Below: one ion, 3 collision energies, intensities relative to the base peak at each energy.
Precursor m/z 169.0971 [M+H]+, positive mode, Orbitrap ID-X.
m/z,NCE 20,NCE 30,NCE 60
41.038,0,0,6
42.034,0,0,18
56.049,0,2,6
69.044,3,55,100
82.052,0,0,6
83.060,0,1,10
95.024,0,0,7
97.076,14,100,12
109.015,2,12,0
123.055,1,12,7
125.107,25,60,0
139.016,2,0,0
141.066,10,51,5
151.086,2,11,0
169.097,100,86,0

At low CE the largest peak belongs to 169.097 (C8H13N2O2+); by high CE, 69.044 (C3H5N2+) is largest.
Q: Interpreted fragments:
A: 151.086 C8H11N2O+, 141.066 C6H9N2O2+, 125.107 C7H13N2+, 123.055 C6H7N2O+, 97.076 C5H9N2+, 83.060 C4H7N2+, 69.044 C3H5N2+
Q: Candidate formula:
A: C8H12N2O2
Q: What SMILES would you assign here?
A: CCc1c(C(=O)O)cnn1CC
Q: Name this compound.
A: 1,5-diethyl-1H-pyrazole-4-carboxylic acid
